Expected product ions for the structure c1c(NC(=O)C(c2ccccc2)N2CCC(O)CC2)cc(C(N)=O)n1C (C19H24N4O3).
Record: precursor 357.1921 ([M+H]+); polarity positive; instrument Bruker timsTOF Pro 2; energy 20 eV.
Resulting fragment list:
Mass               relative abundance label
102.0917           21                 C5H12NO+
185.1077           110                C12H13N2+
190.1230           409                C12H16NO+
213.1026           184                C13H13N2O+
228.1137           44                 C13H14N3O+
239.0817           66                 C14H11N2O2+
256.1086           238                C14H14N3O2+
357.1926           999                C19H25N4O3+
Ion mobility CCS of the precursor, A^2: 189.2
